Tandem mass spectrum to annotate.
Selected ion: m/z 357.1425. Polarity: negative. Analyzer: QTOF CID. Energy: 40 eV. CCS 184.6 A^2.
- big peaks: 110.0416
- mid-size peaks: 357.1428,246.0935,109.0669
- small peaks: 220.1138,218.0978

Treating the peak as [M-H]- leaves a neutral of 357.1425 + 1.0073 = 358.1498 Da.
Taking C20H20F2N2O2 from the 76 candidates at 10 ppm (+1.4 ppm error, RDBE 11).
Interpreting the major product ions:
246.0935 C14H13FNO2-, loss of C6H6FN
220.1138 C13H15FNO-, loss of C7H4FNO
110.0416 C6H5FN-, loss of C14H14FNO2
Correct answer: O=C(Nc1ccc(F)cc1)C1CCC(C(=O)Nc2ccc(F)cc2)CC1 with formula C20H20F2N2O2
